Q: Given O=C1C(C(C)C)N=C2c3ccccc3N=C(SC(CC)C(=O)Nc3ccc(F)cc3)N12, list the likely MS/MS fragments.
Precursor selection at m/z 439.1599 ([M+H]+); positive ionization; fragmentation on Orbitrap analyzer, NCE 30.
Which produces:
260.0853(100)
439.1600(17)
218.0384(8)
232.0905(7)
246.0697(4)
244.1081(2)
178.0434(2)
